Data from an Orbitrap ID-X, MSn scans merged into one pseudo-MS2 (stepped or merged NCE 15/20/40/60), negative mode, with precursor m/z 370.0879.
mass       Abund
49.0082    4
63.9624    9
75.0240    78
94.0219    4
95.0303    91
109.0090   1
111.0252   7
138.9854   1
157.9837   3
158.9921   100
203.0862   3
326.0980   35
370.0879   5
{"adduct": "[M-H]-", "neutral_mass": "371.0951", "formula": "C15H18FN3O5S", "fragments": "158.9921 C6H4FO2S-; 95.0303 C6H4F-; 75.0240 C6H3-", "rdbe": "8", "smiles": "COCCn1nc(C)c(NS(=O)(=O)c2ccc(C(=O)O)c(F)c2)c1C"}
